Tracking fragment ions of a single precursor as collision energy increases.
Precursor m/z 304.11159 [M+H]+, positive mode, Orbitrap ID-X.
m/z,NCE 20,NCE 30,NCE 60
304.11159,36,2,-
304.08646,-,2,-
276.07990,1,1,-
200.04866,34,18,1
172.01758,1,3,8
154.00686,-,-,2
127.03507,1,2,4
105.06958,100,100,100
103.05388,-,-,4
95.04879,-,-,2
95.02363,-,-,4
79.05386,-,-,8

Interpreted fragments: 200.04866 C7H10N3O2S+, 105.06958 C8H9+
What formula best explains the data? C15H17N3O2S
Predicted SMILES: CCOC(=O)c1cnc(SCc2ccc(C)cc2)nc1N
